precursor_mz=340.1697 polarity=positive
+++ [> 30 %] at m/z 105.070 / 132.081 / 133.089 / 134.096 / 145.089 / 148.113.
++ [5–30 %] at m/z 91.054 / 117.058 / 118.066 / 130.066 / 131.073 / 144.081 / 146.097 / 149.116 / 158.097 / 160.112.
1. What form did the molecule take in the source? [M+H]+
2. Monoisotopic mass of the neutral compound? 339.1617
3. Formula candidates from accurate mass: C16H25N3O3S (+2.2 ppm), C12H25N3O8 (-5.1 ppm), C15H28Cl2FN3 (-5.9 ppm); 42 CHNOPSFCl formulas within 10 ppm
4. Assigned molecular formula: C16H25N3O3S
5. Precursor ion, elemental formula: C16H26N3O3S+
6. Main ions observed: 148.113 C10H14N+, 133.089 C9H11N+, 132.081 C9H10N+
7. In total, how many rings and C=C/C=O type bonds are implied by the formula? 6
8. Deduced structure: CCS(=O)(=O)NCC(=O)N1CCN(c2cc(C)ccc2C)CC1
9. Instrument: Bruker timsTOF Pro 2
10. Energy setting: 60 eV
11. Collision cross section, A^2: 175.9
